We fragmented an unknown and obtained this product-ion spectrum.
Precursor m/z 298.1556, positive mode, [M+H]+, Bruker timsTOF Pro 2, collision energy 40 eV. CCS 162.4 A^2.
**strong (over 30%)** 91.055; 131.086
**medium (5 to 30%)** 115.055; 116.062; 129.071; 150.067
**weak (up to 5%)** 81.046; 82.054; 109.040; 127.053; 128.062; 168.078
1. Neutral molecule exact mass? 297.1477
2. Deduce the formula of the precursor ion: C17H20N3O2+
3. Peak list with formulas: 150.067 C7H8N3O+, 131.086 C10H11+, 91.055 C7H7+
4. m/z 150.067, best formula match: C7H8N3O+
5. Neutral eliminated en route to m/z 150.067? C10H12O
6. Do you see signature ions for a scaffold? 91.055 = benzyl/tropylium
7. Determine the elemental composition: C17H19N3O2
8. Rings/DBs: 10
9. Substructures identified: amide, methoxy, benzene ring, pyrimidine
10. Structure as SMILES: COc1nccc(C(=O)N(C)CC2CCc3ccccc32)n1
